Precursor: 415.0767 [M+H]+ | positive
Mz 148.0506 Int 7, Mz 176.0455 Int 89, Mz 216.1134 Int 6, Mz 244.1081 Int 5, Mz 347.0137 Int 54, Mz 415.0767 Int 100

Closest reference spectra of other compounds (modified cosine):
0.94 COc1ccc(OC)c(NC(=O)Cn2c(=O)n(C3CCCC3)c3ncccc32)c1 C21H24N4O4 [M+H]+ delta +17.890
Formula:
C19H19BrN4O2
Putative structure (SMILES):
O=C(Cn1c(=O)n(C2CCCC2)c2ncccc21)Nc1ccc(Br)cc1
Chemical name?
N-(4-BROMOPHENYL)-2-{3-CYCLOPENTYL-2-OXO-1H,2H,3H-IMIDAZO[4,5-B]PYRIDIN-1-YL}ACETAMIDE
Instrument:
Orbitrap ID-X
Which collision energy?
20% (normalized)
